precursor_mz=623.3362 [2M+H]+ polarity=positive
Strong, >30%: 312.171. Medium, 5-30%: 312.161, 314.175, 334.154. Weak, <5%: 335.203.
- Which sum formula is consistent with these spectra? C18H21N3O2
- Precursor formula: C36H43N6O4+
- MS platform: Bruker timsTOF Pro 2
- Energy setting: 20 eV
- Collision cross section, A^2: 245.6
